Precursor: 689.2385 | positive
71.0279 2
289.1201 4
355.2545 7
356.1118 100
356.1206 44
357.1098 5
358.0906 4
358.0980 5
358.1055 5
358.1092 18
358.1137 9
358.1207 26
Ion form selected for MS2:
[2M+Na]+
Give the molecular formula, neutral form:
C17H20ClN3O2
Instrument:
Bruker timsTOF Pro 2
Collision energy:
60 eV
Collision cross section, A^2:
235.8
